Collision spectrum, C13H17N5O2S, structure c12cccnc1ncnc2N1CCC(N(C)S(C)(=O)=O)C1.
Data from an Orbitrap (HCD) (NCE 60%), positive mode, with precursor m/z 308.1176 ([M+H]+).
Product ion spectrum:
70.0648	100
160.0741	81
159.0663	71
173.0821	37
171.0664	27
131.0475	26
228.1246	14
159.0794	14
84.0804	9
42.0337	8
170.0713	7
214.1089	7
185.0823	7
174.0900	5
186.1029	5
199.0976	4
